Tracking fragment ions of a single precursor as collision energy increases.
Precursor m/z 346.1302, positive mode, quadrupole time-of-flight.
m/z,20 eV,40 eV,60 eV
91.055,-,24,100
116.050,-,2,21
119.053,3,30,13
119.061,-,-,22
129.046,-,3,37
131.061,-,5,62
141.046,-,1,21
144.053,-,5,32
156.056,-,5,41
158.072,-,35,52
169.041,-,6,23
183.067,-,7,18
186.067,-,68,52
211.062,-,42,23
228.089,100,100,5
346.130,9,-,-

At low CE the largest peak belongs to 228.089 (C11H10N5O+); by high CE, 91.055 (C7H7+) is largest.
Q: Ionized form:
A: [M+H]+
Q: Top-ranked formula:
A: C19H15N5O2
Q: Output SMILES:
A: O=c1[nH]c(NC2COc3ccccc32)nc2c1cnn2-c1ccccc1
